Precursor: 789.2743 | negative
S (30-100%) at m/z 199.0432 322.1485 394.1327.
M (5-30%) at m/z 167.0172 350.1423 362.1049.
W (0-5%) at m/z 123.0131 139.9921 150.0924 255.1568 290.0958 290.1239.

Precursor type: [2M-H]-. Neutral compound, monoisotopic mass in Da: 395.1403. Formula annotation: C19H25NO6S. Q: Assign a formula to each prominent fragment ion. 394.1327 C19H24NO6S-; 322.1485 C17H24NO3S-; 199.0432 C9H11O3S-. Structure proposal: COCCS(=O)(=O)c1ccc(C(=O)N2C(C(=O)O)CC3CCCCC32)cc1. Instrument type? Bruker timsTOF Pro 2. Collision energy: 60 eV. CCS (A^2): 264.0.
